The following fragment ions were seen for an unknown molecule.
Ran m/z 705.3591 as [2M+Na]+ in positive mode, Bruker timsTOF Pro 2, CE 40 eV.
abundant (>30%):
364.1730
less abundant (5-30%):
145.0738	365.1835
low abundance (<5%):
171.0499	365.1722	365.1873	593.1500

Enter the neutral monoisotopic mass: 341.1852. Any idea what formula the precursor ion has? C36H46N10NaO4+. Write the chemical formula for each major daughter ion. 145.0738 C7H10N2Na+. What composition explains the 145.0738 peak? C7H10N2Na+. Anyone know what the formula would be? C18H23N5O2. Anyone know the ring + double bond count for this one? 10. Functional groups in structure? urea, pyridine, morpholine. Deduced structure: CC(NC(=O)NCc1ccc(N2CCOCC2)nc1)c1ccccn1.
